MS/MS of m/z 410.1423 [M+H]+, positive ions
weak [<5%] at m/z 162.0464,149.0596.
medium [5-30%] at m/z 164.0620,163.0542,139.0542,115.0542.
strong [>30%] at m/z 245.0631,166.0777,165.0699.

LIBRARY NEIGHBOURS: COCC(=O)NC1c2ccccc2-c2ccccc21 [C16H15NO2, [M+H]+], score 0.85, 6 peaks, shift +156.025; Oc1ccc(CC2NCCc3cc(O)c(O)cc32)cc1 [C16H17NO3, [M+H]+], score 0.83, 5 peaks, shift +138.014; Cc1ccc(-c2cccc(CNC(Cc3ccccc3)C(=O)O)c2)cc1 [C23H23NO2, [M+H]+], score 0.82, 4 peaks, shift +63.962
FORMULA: C23H23NO4S
FRAGMENTS: 245.0631 C14H13O2S+; 166.0777 C13H10+; 165.0699 C13H9+; 164.0620 C13H8+; 163.0542 C13H7+; 149.0596 C9H9O2+
SMILES: COc1ccc(C)cc1C(=O)NC(c1ccccc1)c1cccc(S(C)(=O)=O)c1
INSTRUMENT: Orbitrap ID-X, MSn scans merged into one pseudo-MS2
COLLISION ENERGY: merged NCE 20/30/40/60
